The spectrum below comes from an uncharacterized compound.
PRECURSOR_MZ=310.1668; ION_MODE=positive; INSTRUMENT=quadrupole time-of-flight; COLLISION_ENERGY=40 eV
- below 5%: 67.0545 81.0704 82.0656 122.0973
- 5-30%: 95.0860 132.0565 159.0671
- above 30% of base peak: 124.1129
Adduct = [M+H]+
Formula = C17H19N5O
Rdbe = 11
Groups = secondary amine, pyridine, pyrrolidine, imidazole
Smiles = n1oc(C23CCCCC2NCC3)nc1-c1ccn2cncc2c1
Name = rac-(3aR,7aS)-3a-(3-{imidazo[1,5-a]pyridin-7-yl}-1,2,4-oxadiazol-5-yl)-octahydro-1H-indole
